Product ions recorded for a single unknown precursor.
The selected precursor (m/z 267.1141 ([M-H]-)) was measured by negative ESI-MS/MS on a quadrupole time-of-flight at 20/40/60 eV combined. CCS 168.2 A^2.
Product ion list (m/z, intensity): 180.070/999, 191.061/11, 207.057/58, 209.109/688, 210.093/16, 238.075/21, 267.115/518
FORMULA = C16H16N2O2
SMILES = CCn1c2ccccc2c2cc(NC(=O)CO)ccc21
